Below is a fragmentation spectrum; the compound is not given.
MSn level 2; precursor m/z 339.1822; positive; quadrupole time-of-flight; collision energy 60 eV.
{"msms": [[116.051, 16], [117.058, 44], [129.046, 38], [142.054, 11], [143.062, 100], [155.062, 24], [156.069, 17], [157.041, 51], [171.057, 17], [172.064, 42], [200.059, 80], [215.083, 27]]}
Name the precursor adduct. [M+H]+. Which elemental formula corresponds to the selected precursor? C19H23N4O2+. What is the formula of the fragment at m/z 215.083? C12H11N2O2+. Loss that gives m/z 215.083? C7H12N2. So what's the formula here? C19H22N4O2. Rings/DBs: 11. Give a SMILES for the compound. COc1ccc(C)cc1-n1ccc(C(=O)N(CCC#N)CC2CC2)n1.
